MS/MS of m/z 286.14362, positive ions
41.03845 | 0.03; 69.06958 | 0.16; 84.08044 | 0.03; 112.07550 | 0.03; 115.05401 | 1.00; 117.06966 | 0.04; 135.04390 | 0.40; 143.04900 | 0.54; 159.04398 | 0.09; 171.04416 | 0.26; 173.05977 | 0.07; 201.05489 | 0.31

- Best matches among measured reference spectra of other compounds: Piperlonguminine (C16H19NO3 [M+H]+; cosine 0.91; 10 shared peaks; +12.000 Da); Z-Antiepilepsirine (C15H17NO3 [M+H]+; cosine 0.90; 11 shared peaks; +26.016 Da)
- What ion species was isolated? [M+H]+
- Possible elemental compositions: C15H21F2NS (+0.2 ppm), C17H19NO3 (-0.5 ppm), C11H20N5O2P (+3.1 ppm), C12H22F3NOS (-3.8 ppm), C14H20FNO4 (-4.5 ppm); 15 CHNOPSFCl formulas within 5 ppm
- Give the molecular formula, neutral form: C17H19NO3
- What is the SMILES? O=C(C=CC=Cc1ccc2c(c1)OCO2)N1CCCCC1
- Common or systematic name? piperine
- Organism(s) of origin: Piper nigrum, Piper longum, Piper retrofractum, Piper guineense and others
- Which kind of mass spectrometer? Orbitrap ID-X
- Energy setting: 60% (normalized)
